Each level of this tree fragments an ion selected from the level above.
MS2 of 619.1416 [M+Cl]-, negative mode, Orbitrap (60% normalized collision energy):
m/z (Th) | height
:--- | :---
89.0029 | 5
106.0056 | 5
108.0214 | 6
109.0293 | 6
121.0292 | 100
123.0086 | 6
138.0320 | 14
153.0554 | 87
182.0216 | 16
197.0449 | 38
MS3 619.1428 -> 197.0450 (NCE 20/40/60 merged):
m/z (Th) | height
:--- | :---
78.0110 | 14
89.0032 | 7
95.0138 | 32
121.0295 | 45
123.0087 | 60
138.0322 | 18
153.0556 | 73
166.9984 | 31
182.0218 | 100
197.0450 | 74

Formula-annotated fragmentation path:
C26H32ClO15- -(C17H23ClO10)-> C9H9O5-
Q: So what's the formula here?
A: C26H32O15
Q: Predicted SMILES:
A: COc1cc(C(=O)OCC2(O)COC(OC3C(Oc4ccc(O)cc4)OC(CO)C(O)C3O)C2O)cc(OC)c1O
Q: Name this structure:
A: Seguinoside F
